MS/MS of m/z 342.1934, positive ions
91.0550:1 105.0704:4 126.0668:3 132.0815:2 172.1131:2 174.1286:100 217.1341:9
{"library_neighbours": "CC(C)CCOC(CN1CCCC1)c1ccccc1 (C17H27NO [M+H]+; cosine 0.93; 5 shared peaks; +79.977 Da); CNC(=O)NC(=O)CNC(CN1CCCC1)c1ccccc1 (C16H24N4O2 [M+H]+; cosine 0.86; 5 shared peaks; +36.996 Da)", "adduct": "[M+H]+", "neutral_mass": "341.1852", "formula": "C18H23N5O2", "fragments": "217.1341 C13H17N2O+; 174.1286 C12H16N+; 105.0704 C8H9+", "groups": "tertiary amine; urea; benzene ring; pyrrolidine", "smiles": "c1ccc(C(CN2CCCC2)NC(=O)Nc2nccn(C)c2=O)cc1", "instrument": "Bruker timsTOF Pro 2", "collision_energy": "40 eV", "ccs": "183.7"}
